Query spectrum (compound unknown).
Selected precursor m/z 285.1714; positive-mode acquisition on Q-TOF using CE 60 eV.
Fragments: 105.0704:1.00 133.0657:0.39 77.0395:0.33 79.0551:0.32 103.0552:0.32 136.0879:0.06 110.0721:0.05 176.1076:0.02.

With [M+H]+ as the ion type, we get M = 285.1714 - 1.0073 = 284.1641.
17 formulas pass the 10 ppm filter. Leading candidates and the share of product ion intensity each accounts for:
C16H20N4O +1.5 ppm, 100%
C13H21FN4O2 -2.6 ppm, 100%
C14H25N2O2P -4.4 ppm, 100%
Rather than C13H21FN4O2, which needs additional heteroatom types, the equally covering C16H20N4O is selected (+1.5 ppm, RDBE 9).
Fragments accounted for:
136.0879 C7H10N3+, loss of C9H11NO
133.0657 C9H9O+, loss of C7H12N4
110.0721 C5H8N3+, loss of C11H13NO
105.0704 C8H9+, loss of C8H12N4O
103.0552 C8H7+, loss of C8H14N4O
77.0395 C6H5+, loss of C10H16N4O; phenyl
Correct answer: C(=O)(NCCNc1ccc(C)nn1)c1ccc(C)c(C)c1 with formula C16H20N4O
